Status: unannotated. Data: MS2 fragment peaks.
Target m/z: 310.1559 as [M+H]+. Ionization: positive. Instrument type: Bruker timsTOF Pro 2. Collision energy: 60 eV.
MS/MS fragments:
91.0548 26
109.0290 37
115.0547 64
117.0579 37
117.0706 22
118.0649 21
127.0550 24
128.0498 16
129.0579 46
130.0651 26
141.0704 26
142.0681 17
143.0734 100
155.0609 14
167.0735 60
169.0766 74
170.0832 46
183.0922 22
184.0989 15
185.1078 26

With [M+H]+ as the ion type, we get M = 310.1559 - 1.0073 = 309.1486.
Mass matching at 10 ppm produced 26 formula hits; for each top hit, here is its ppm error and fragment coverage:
C18H19N3O2 +2.9 ppm, 98%
C8H20FN9OS -3.0 ppm, 84%
C8H17F2N9O2 +4.2 ppm, 89%
C11H16FN9O +7.9 ppm, 93%
C13H17F2N7 -8.8 ppm, 93%
Note: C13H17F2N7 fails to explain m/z 109.0290, but C18H19N3O2 accounts for it as C6H5O2+.
Formula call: C18H19N3O2 | +2.9 ppm | RDBE 11
Consistent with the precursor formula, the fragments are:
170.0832 C11H10N2+, loss of C7H10NO2
169.0766 C11H9N2+, loss of C7H11NO2
167.0735 C12H9N+, loss of C6H11N2O2
117.0579 C8H7N+, loss of C10H13N2O2
109.0290 C6H5O2+, loss of C12H15N3
Fragment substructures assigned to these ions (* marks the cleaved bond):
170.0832 *c1ccccc1-n1nc(C)cc1C
169.0766 *c1ccccc1-n1nc(C)cc1C
109.0290 *C(=O)c1occc1C
Assigned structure Cc1cc(C)n(-c2ccccc2CNC(=O)c2occc2C)n1; molecular formula C18H19N3O2.
